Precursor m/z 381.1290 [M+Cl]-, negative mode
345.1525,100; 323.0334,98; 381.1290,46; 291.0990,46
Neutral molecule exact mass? 346.1605. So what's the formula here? C18H20F2N4O. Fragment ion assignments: 345.1525 C18H19F2N4O-. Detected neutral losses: ClH (hydrogen chloride) to 345.1525. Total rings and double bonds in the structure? 10. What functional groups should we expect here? urea, benzene ring, pyrazole. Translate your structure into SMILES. O=C(NC(c1ccccc1)C(F)F)N1CCn2nc(C3CC3)cc2C1. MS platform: Orbitrap ID-X. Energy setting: NCE 15.
